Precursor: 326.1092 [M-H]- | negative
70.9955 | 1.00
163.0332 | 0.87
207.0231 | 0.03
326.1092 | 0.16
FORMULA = C16H17N5OS
PRECURSOR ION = C16H16N5OS-
GROUPS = amide; pyrazole; thiazole
SMILES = Cc1nc(-n2cccc2)sc1C(=O)NC1CCn2nccc2C1
INSTRUMENT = Orbitrap ID-X
COLLISION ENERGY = stepped or merged NCE 20/30/60
